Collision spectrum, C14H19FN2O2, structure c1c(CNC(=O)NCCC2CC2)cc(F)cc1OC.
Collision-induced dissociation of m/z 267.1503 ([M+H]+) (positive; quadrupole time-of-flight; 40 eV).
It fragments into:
strong (>30%): 109.0451 [C7H6F+] 139.0557 [C8H8FO+]
medium (5-30%): 83.0290 [C5H4F+] 91.0546 [C7H7+]
weak (<5%): 69.0697 [C5H9+] 86.0965 [C5H12N+] 96.0370 [C6H5F+] 124.0322 [C7H5FO+]
Collision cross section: 162.2
